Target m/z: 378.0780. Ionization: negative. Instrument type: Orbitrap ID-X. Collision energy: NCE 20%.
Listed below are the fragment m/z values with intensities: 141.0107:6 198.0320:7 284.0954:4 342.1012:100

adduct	[M+Cl]-
candidate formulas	C18H18ClN3O2 (-0.5 ppm), C12H22FNO7S (-4.4 ppm), C10H15FN9O2P (+4.6 ppm), C19H13N5O2 (+4.9 ppm); 31 CHNOPSFCl formulas within 5 ppm
formula	C18H18ClN3O2
neutral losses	ClH (hydrogen chloride) to 342.1012
name	N-[2-(1H-benzimidazol-2-yl)ethyl]-2-(4-chloro-2-methylphenoxy)acetamide
smiles	Cc1cc(Cl)ccc1OCC(=O)NCCc1nc2ccccc2[nH]1
